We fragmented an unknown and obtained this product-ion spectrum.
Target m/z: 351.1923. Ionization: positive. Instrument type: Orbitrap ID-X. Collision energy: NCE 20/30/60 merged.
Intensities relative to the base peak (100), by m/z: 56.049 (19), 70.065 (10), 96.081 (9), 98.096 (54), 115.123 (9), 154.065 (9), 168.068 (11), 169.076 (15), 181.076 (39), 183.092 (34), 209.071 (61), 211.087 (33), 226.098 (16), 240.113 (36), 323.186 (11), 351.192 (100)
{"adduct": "[M+H]+", "formula": "C19H22N6O", "smiles": "n1cccc2cc(-n3nnc(C(=O)N4CCC(C)(CN)C4)c3C)ccc12"}
